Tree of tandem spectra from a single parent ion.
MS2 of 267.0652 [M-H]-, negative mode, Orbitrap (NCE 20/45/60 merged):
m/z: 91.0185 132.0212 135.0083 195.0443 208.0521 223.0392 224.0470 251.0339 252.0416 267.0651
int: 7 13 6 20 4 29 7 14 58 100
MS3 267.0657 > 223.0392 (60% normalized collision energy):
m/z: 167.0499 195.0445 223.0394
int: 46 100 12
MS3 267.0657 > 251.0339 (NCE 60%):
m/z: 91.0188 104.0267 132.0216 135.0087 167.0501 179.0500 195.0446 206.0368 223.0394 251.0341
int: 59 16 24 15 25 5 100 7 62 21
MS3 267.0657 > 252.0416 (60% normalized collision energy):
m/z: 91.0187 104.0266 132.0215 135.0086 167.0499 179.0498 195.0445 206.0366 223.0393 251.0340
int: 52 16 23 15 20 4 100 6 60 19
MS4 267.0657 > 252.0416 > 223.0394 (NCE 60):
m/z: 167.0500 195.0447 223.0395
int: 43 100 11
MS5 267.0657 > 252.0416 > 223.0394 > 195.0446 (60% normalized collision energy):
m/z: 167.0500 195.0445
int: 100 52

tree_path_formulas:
C16H11O4- -(C2H4O)-> C14H7O3-
C16H11O4- -(CH4)-> C15H7O4-
C16H11O4- -(CH3)-> C15H8O4- -(CHO)-> C14H7O3- -(CO)-> C13H7O2-
{"formula": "C16H12O4", "class": "Isoflavonoids / O-methylated isoflavonoids", "np_class": "Shikimates and Phenylpropanoids; Isoflavonoids", "smiles": "COc1ccc(-c2coc3cc(O)ccc3c2=O)cc1", "name": "formononetin"}
